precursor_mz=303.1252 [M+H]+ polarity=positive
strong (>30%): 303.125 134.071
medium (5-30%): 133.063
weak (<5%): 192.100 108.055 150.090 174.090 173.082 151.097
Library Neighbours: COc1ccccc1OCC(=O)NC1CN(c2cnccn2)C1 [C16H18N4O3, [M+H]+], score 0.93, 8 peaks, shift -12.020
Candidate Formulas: C15H15FN4O2 (+0.1 ppm), C8H23N4O4PS (+0.5 ppm), C12H24F2O2S2 (-2.2 ppm), C10H16ClFN8 (+2.9 ppm), C9H21Cl2FN6 (-3.2 ppm); 19 CHNOPSFCl formulas within 5 ppm
Formula: C15H15FN4O2
Fragments: 192.100 C9H12N4O+, 134.071 C7H8N3+, 133.063 C7H7N3+, 108.055 C5H6N3+
Groups: amide, benzene ring, aryl fluoride
Smiles: c1cncc(N2CC(NC(=O)COc3ccc(F)cc3)C2)n1
Instrument: Orbitrap ID-X
Collision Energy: NCE 20%
